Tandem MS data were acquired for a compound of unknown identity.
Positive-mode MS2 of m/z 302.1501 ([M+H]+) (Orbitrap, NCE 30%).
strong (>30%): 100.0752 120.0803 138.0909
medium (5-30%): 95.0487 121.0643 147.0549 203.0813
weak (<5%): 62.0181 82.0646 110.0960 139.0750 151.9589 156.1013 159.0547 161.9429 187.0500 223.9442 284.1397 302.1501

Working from [M+H]+: M = 302.1501 - 1.0073 = 301.1428 Da.
Q: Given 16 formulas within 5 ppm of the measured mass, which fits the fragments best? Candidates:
C16H19N3O3 +0.6 ppm, 97%
C9H19N9OS -1.7 ppm, 98%
C13H20FN3O4 -3.2 ppm, 85%
C11H20ClN7O +3.4 ppm, 91%
C10H20N7O2P +4.0 ppm, 96%
Tie-break: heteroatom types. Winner C16H19N3O3 (+0.6 ppm, RDBE 9); runner-up C9H19N9OS needs more element kinds.
Can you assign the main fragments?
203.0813 C11H11N2O2+, loss of C5H9NO
138.0909 C8H12NO+, loss of C8H8N2O2
121.0643 C8H9O+, loss of C8H11N3O2
120.0803 C8H10N+, loss of C8H10N2O3
100.0752 C5H10NO+, loss of C11H10N2O2
Annotated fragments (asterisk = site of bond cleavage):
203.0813 *CC(=O)Cn1cnc2ccccc2c1=O
138.0909 *CC(=O)CC1NCCCC1*
100.0752 *C1NCCCC1O
Identified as Febrifugine (C16H19N3O3); SMILES: c12ccccc1c(=O)n(CC(=O)CC1NCCCC1O)cn2
State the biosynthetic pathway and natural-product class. Alkaloids / Anthranilic acid alkaloids / Quinazoline alkaloids
The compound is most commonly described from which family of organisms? Hydrangeaceae
